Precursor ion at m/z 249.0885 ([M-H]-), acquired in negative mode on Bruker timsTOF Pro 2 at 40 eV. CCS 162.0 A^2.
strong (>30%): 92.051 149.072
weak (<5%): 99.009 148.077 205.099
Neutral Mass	250.0954
Precursor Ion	C12H13N2O4-
Fragments	205.099 C11H13N2O2-; 149.072 C8H9N2O-; 148.077 C9H10NO-; 92.051 C6H6N-
Neutral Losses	CO2 (carbon dioxide) to 205.099
Formula	C12H14N2O4
Rdbe	7
Groups	carboxylic acid, amide, benzene ring
Smiles	CNC(=O)c1ccc(NC(=O)CCC(=O)O)cc1
Name	3-{[4-(methylcarbamoyl)phenyl]carbamoyl}propanoic acid
